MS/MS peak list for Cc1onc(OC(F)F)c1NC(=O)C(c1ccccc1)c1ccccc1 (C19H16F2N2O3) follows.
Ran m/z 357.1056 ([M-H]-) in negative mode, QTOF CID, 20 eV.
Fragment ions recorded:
[167.0867, 100%](C13H11-) [357.1070, 30%](C19H15F2N2O3-) [262.0884, 15%] [235.0762, 11%] [122.0117, 10%](C5H2N2O2-) [247.0882, 3%](C16H11N2O-) [218.0970, 2%]
Collision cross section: 180.8
